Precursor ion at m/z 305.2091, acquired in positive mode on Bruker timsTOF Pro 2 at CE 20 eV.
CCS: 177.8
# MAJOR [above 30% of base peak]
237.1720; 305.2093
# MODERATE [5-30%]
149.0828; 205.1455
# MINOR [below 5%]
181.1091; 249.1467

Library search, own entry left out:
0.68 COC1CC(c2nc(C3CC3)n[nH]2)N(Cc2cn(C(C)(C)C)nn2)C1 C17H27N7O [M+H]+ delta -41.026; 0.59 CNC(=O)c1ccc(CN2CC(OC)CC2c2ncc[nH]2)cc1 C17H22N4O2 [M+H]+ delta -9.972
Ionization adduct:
[M+H]+
Molecular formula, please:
C15H24N6O
Give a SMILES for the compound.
O(C)C1CC(c2ncc[nH]2)N(Cc2cn(C(C)(C)C)nn2)C1
